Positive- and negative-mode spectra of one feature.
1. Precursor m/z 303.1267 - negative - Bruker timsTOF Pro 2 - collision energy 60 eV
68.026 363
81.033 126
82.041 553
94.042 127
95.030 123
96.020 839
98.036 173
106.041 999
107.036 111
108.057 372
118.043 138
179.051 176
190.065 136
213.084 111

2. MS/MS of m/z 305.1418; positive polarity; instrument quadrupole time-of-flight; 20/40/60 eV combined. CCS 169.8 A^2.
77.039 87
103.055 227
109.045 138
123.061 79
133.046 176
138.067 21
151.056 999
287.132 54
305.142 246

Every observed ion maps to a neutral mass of 304.1340 from 303.1267 as [M-H]-, 304.1345 from 305.1418 as [M+H]+.
Question: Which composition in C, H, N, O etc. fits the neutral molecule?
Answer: C15H17FN4O2
Question: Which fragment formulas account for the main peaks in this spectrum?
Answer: from the [M+H]+ precursor, 151.056 C9H8FO+, 133.046 C9H6F+, 123.061 C8H8F+, 109.045 C7H6F+, 77.039 C6H5+
Question: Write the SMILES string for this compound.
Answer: N(C(=O)c1cc(F)ccc1CC)C1CCOC1c1ncn[nH]1
